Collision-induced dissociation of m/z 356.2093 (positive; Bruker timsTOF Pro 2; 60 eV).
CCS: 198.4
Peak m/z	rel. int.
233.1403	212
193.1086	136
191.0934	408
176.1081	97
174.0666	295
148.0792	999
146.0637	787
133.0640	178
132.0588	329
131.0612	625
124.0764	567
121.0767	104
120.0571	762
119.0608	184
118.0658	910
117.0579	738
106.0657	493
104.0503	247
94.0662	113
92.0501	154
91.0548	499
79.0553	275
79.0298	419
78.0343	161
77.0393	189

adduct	[M+H]+
neutral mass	355.2008
formula	C19H25N5O2
groups	amide; pyridine; pyrrolidine
smiles	c1(N2CCC(Oc3ccc(CC)cn3)C2)ccc(C(=O)NC(C)C)nn1
name	6-{3-[(5-ethylpyridin-2-yl)oxy]pyrrolidin-1-yl}-N-(propan-2-yl)pyridazine-3-carboxamide
